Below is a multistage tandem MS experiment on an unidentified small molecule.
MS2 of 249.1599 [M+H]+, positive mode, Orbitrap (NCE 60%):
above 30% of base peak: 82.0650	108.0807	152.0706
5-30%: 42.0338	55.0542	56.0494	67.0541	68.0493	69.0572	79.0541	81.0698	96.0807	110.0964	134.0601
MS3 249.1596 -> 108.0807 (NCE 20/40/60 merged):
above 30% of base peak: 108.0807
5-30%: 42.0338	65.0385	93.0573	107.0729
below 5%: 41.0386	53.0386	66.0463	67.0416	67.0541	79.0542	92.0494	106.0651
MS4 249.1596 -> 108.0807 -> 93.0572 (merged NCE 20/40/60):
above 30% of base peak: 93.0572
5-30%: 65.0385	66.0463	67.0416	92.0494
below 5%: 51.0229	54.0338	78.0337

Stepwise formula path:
C14H21N2O2+ -(C7H11NO2)-> C7H10N+ -(CH3)-> C6H7N+
FORMULA	C14H20N2O2
SMILES	Cc1cc(C(=O)O)c(C)n1C1CN2CCC1CC2
